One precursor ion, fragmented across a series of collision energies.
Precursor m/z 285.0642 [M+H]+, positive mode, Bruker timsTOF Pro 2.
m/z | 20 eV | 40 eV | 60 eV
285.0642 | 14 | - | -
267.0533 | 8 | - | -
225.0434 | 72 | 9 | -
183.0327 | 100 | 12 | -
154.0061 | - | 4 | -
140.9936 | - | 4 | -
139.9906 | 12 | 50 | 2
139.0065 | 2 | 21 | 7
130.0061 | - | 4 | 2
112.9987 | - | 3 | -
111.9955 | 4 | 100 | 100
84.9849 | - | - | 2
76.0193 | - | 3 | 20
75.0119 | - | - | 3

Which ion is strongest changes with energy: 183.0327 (C8H8ClN2O+) at the low end, 111.9955 (C5H3ClN+) at the high end.
Peak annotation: 225.0434 C10H10ClN2O2+; 183.0327 C8H8ClN2O+; 139.9906 C6H3ClNO+; 139.0065 C6H4ClN2+; 111.9955 C5H3ClN+; 76.0193 C5H2N+
Formula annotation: C12H13ClN2O4
What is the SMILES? O=C(O)CC1COCCN1C(=O)c1ccc(Cl)cn1
